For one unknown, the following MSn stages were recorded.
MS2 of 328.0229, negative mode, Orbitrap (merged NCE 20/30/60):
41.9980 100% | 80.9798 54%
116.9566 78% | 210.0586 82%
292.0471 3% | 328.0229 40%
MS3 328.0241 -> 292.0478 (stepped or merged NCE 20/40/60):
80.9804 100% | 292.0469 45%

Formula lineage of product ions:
C14H15ClNO2S2- -(ClH)-> C14H14NO2S2-
Question: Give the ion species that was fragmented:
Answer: [M-H]-
Question: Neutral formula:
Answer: C14H16ClNO2S2
Question: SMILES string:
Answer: O=C(NCCC(CCO)c1cccs1)c1ccc(Cl)s1
